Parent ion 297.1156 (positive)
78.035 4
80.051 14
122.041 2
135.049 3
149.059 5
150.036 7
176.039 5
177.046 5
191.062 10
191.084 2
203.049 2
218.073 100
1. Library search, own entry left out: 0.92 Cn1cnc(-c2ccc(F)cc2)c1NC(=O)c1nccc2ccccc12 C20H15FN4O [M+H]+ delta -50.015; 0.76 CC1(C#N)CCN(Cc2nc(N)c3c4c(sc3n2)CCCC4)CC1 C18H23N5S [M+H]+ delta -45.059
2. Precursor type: [M+H]+
3. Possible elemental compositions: C13H22F2OS2 (+1.0 ppm), C16H13FN4O (+3.3 ppm), C15H17FO5 (+7.8 ppm); 35 CHNOPSFCl formulas within 10 ppm
4. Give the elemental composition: C16H13FN4O
5. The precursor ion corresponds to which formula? C16H14FN4O+
6. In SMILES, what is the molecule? Cn1cnc(-c2ccc(F)cc2)c1NC(=O)c1ccccn1
7. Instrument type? Bruker timsTOF Pro 2
8. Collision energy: 40 eV
9. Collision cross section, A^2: 169.2
